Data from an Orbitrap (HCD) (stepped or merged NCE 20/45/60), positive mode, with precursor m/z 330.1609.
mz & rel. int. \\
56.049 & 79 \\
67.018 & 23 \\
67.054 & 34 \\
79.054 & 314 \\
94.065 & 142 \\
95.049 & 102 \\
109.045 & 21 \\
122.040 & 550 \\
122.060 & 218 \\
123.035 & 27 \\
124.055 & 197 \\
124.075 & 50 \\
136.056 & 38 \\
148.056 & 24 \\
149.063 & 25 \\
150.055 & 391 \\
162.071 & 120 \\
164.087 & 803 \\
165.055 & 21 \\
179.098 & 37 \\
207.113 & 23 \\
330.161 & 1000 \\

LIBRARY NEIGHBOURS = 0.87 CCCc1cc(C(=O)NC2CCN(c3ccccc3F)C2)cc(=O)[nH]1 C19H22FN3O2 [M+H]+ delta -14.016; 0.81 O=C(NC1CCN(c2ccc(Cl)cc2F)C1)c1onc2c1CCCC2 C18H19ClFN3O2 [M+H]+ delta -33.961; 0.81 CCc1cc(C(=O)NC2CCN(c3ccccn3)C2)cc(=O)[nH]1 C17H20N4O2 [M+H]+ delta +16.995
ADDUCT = [M+H]+
CANDIDATE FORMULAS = C18H20FN3O2 (-1.0 ppm), C12H28ClN3O3S (-1.1 ppm), C13H21ClFN7 (+1.6 ppm); 21 CHNOPSFCl formulas within 5 ppm
FORMULA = C18H20FN3O2
SMILES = CCc1cc(C(=O)NC2CCN(c3ccccc3F)C2)cc(=O)[nH]1
NAME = 6-ethyl-N-[1-(2-fluorophenyl)pyrrolidin-3-yl]-2-oxo-1,2-dihydropyridine-4-carboxamide
